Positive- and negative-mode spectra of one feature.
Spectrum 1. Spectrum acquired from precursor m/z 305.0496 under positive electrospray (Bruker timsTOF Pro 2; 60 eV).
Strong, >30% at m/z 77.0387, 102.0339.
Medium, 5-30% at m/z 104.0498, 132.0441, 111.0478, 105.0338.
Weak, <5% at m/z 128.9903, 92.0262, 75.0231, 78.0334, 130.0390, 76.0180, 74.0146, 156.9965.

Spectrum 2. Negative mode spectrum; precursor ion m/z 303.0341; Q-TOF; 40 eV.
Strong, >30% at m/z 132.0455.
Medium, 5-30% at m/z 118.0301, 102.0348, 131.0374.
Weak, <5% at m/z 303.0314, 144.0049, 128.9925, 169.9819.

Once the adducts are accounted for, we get 304.0423 from 305.0496 as [M+H]+; 304.0414 from 303.0341 as [M-H]-.
Suggest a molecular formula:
C15H10ClFN2O2
Top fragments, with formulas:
from the [M-H]- precursor, 132.0455 C8H6NO-; 118.0301 C7H4NO-; 102.0348 C7H4N-
Structure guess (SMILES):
c1cccc2c(CC(=O)Nc3ccc(Cl)c(F)c3)noc12
